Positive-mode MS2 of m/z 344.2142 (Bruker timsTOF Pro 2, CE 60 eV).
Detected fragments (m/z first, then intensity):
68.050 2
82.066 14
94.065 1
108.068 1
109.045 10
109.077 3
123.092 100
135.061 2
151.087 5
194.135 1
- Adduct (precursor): [M+H]+
- Formula: C20H26FN3O
- Structure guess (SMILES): Cc1nn(C)c(C)c1CC(=O)N1CCC(Cc2ccc(F)cc2)CC1
